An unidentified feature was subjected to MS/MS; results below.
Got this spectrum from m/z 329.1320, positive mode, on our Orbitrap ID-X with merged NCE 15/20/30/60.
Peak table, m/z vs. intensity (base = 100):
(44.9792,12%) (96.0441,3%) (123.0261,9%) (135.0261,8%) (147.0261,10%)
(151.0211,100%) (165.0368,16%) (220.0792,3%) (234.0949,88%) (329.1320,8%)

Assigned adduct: [M+H]+. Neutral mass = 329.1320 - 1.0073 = 328.1247 Da.
Taking C18H20N2O2S from the 29 candidates at 5 ppm (+0.5 ppm error, RDBE 10).
Observed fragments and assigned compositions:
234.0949 C13H16NOS+, loss of C5H5NO
165.0368 C9H9OS+, loss of C9H12N2O
151.0211 C8H7OS+, loss of C10H14N2O
123.0261 C7H7S+, loss of C11H14N2O2
44.9792 CHS+, loss of C17H20N2O2
Structural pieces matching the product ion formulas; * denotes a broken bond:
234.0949 *C1CCCN(C(=O)c2ccccc2SC)C1
151.0211 *C(=O)c1ccccc1SC
123.0261 *c1ccccc1SC
All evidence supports C18H20N2O2S with the connectivity CSc1ccccc1C(=O)N1CCCC(Oc2ccncc2)C1.
